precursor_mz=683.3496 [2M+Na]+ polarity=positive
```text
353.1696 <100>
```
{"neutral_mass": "330.1804", "formula": "C16H22N6O2", "instrument": "Bruker timsTOF Pro 2", "collision_energy": "20/40/60 eV combined"}
